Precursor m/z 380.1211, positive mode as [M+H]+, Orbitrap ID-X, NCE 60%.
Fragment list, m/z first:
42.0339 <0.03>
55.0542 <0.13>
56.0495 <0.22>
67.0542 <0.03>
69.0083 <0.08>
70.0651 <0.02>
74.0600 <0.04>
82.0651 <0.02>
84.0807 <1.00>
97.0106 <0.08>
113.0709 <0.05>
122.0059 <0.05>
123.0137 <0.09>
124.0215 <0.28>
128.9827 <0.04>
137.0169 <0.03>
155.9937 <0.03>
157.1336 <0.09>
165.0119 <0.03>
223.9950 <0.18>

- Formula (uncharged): C16H21N5O2S2
- Can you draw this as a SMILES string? CC(=O)N(C)C1CCN(C(=O)Nc2nc(-c3sccc3C)ns2)CC1
